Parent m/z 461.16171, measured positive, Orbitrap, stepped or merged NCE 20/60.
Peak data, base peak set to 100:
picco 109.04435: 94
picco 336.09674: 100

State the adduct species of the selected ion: [M+H]+
So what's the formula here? C25H21FN4O4
Q: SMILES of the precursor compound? CCn1c(=O)[nH]c2cc(C(=O)Nc3ccc(C(=O)NCc4ccc(F)cc4)cc3)ccc2c1=O
